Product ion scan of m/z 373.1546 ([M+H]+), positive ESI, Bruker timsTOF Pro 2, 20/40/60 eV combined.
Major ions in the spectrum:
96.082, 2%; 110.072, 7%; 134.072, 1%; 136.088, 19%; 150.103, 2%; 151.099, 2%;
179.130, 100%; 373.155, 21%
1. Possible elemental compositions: C15H30ClO6P (+1.3 ppm), C18H21ClN6O (+2.1 ppm), C10H25ClN8O3S (+3.9 ppm); 96 CHNOPSFCl formulas within 10 ppm
2. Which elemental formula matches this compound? C18H21ClN6O
3. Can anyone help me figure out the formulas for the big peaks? 136.088 C7H10N3+, 110.072 C5H8N3+
4. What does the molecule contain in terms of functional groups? tertiary amine; benzene ring; piperidine; aryl chloride
5. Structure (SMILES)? Cc1nc(C2CCCN(CCc3nc(-c4ccc(Cl)cc4)no3)C2)n[nH]1
